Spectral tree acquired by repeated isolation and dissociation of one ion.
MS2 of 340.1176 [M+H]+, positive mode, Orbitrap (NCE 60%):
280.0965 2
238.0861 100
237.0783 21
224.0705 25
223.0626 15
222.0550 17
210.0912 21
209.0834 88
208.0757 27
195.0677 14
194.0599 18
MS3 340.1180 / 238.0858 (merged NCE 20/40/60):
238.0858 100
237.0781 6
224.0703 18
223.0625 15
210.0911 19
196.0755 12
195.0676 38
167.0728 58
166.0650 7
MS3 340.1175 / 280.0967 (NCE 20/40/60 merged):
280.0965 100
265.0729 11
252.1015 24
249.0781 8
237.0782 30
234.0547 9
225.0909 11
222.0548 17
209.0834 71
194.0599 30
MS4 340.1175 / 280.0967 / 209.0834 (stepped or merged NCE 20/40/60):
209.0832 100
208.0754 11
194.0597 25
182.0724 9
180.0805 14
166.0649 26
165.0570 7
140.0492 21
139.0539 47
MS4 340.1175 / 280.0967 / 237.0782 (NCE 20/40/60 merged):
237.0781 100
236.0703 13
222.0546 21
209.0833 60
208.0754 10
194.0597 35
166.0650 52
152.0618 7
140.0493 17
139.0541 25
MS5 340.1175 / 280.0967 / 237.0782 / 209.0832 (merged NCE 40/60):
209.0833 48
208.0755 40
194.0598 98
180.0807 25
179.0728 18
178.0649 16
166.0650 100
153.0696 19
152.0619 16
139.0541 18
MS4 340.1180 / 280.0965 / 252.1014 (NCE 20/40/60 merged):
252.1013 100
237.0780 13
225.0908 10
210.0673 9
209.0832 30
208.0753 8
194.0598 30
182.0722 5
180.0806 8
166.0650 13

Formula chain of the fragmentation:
C19H18NO5+, minus C4H6O3 gives C15H12NO2+
C19H18NO5+, minus C2H4O2 gives C17H14NO3+, minus C2H3O gives C15H11NO2+, minus CO gives C14H11NO+
C19H18NO5+, minus C2H4O2 gives C17H14NO3+, minus CO gives C16H14NO2+
- MolecularFormula: C19H17NO5
- Compound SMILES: c1cc(-c2c(-c3ccc(OC)cc3)noc2CC(=O)O)ccc1OC
- Annotated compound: mofezolac
